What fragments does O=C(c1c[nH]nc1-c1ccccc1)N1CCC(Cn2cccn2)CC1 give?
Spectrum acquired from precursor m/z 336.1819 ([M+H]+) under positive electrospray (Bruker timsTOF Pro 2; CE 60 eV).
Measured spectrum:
171.0555 100 C10H7N2O+
144.0447 87
98.0968 83 C6H12N+
116.0497 48 C8H6N+
77.0391 28 C6H5+
115.0546 15
89.0391 11
130.0288 9
128.0497 7 C9H6N+
104.0499 6 C7H6N+
142.0538 4 C9H6N2+
143.0610 3 C9H7N2+
154.0295 3 C10H4NO+
153.0458 2 C10H5N2+
